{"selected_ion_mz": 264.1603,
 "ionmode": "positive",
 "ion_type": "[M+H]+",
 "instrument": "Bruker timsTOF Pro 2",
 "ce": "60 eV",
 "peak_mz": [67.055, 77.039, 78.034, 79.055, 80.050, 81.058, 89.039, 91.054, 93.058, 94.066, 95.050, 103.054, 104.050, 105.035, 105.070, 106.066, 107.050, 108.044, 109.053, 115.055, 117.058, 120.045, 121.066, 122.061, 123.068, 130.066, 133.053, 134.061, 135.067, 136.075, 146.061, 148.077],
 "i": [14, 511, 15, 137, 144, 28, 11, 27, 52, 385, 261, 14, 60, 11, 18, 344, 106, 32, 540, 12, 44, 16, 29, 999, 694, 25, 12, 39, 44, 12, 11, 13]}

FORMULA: C15H21NO3
SMILES: Cc1cc(NC(=O)CC2CCC2)ccc1OCCO
